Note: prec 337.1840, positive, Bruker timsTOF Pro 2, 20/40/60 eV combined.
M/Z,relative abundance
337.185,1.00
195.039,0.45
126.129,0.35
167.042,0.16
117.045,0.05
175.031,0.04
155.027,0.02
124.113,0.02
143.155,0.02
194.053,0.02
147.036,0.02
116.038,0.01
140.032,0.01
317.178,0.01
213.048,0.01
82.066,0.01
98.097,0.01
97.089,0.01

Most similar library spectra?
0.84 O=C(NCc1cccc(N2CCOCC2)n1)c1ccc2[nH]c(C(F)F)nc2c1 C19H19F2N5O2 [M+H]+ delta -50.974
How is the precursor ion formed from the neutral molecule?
[M+H]+
Candidate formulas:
C17H22F2N4O (+1.7 ppm), C17H25FN4S (-5.0 ppm), C11H25ClN8O2 (-6.5 ppm); 31 CHNOPSFCl formulas within 10 ppm
Molecular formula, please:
C17H22F2N4O
Which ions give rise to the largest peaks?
195.039 C9H5F2N2O+; 167.042 C8H5F2N2+; 126.129 C8H16N+
List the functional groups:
amide; tertiary amine; benzene ring; piperidine; imidazole
Give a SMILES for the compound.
CCN1CCC(CNC(=O)c2cccc3[nH]c(C(F)F)nc23)CC1
